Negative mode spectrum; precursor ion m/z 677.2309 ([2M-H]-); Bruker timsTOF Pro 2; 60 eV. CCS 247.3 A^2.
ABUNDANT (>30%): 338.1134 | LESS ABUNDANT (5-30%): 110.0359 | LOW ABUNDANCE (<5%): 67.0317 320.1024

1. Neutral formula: C16H16F3N3O2
2. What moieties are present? amide; benzene ring; pyrazole; trifluoromethyl
3. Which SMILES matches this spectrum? FC(F)(F)c1cccc(C2(NC(=O)c3cc[nH]n3)CCOCC2)c1
4. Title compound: N-{4-[3-(trifluoromethyl)phenyl]oxan-4-yl}-1H-pyrazole-3-carboxamide
